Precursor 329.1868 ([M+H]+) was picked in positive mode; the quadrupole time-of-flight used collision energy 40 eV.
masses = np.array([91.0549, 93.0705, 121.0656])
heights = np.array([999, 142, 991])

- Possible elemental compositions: C17H29O4P (-2.5 ppm), C19H24N2O3 (+2.5 ppm), C18H29ClO3 (-3.0 ppm), C9H28N8OS2 (-9.8 ppm), C17H23F3N2O (+10.0 ppm); 39 CHNOPSFCl formulas within 10 ppm
- Based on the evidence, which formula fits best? C19H24N2O3
- Exercise: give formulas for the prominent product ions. 121.0656 C8H9O+; 93.0705 C7H9+; 91.0549 C7H7+
- Which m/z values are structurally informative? 91.0549 = benzyl/tropylium
- Structural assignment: COc1ccccc1CN1CC(OC)CC1COc1cccnc1
